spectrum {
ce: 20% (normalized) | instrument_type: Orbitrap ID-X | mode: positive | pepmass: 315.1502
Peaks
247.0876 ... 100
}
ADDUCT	[M+H]+
FORMULA	C18H19FN2O2
FRAGMENTS	247.0876 C13H12FN2O2+
SMILES	C1CCC(Oc2cc(C(=O)NCc3ccc(F)cc3)ccn2)C1
